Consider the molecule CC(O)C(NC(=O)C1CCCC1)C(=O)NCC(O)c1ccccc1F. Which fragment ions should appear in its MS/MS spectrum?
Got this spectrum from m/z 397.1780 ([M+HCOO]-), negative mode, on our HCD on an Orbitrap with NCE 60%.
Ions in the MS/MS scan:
low abundance (<5%): [70.029 [C3H4NO-]; 98.024 [C4H4NO2-]; 126.092 [C7H12NO-]; 154.087 [C8H12NO2-]]
less abundant (5-30%): [41.998 [CNO-]; 44.998; 75.024 [C6H3-]; 84.009 [C3H2NO2-]; 95.030 [C6H4F-]; 97.040 [C4H5N2O-]; 124.027 [C5H4N2O2-]; 124.076 [C7H10NO-]; 183.113 [C9H15N2O2-]]
abundant (>30%): [87.056 [C3H7N2O-]; 112.076 [C6H10NO-]; 115.051 [C4H7N2O2-]; 116.050 [C8H6N-]; 152.071 [C8H10NO2-]; 193.098 [C10H13N2O2-]; 211.108 [C10H15N2O3-]]
